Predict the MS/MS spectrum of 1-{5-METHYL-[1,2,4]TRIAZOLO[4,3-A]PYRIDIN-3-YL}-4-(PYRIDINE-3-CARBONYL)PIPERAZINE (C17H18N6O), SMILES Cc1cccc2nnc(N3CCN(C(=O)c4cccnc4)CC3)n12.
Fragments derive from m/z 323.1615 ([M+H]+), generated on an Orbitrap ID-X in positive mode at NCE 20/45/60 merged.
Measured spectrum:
53.0384 2 C4H5+
78.0335 23 C5H4N+
80.0491 13 C5H6N+
96.0440 5 C5H6NO+
106.0285 56 C6H4NO+
107.0601 20 C6H7N2+
161.0820 4 C8H9N4+
216.1244 4 C11H14N5+
323.1613 100 C17H19N6O+
